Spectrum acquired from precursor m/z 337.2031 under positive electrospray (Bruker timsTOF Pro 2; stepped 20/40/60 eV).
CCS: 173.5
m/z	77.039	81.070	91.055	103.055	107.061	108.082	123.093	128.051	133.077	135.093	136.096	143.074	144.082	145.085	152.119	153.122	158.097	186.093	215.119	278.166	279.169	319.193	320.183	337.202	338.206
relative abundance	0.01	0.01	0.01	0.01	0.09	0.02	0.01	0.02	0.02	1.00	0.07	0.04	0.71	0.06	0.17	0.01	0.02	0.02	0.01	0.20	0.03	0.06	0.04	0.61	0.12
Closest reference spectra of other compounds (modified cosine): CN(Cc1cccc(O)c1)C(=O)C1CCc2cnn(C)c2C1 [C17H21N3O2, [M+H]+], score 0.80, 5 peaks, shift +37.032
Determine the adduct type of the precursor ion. [M+H]+
Neutral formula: C20H24N4O
Best-matching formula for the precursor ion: C20H25N4O+
From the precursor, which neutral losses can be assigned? H2O (water) to 319.193
Q: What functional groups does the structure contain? amide; benzene ring; indole; pyrazole
Give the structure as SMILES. Cn1cc(CCC(=O)NCc2[nH]nc3c2CCCC3)c2ccccc21
